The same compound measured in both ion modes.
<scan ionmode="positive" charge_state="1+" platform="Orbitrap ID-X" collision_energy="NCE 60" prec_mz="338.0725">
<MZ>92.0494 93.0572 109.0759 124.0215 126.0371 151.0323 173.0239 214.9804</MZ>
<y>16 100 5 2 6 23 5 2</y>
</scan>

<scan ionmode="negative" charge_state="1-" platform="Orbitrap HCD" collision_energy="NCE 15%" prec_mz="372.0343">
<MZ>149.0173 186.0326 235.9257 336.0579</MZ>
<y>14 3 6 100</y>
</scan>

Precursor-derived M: 337.0652 from 338.0725 as [M+H]+; 337.0649 from 372.0343 as [M+Cl]-.
Question: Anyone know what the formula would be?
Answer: C15H16ClN3O2S
Question: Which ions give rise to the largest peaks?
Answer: from the [M+H]+ precursor, 173.0239 C7H8ClNO2+; 151.0323 C7H7N2S+; 109.0759 C6H9N2+; 93.0572 C6H7N+; 92.0494 C6H6N+
Question: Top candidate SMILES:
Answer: COc1cc(NC(=S)NCc2cccnc2)c(OC)cc1Cl
